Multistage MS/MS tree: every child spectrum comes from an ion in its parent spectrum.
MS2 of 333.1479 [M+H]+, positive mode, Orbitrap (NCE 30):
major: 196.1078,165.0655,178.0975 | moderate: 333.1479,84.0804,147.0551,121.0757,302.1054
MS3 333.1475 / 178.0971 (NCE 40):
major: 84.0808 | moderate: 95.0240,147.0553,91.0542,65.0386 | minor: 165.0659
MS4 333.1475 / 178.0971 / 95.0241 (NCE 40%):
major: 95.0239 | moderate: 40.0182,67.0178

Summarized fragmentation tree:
C17H22ClN4O+, minus C8H10ClN gives C9H12N3O+, minus C5H9N gives C4H3N2O+
- So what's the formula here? C17H21ClN4O
- Canonical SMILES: CN1CCCC1c1cc(C(=O)NCCc2ccc(Cl)cc2)n[nH]1
